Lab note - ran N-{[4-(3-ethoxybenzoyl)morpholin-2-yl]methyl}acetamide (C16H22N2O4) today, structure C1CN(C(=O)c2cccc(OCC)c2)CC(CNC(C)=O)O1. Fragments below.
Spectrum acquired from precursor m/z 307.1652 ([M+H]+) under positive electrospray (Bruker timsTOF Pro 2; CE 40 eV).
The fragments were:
+++ > 30 %: [121.065	149.060]
++ 5–30 %: [77.039	91.055	93.034	121.029]
+ ≤ 5 %: [103.055]
CCS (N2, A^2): 174.1
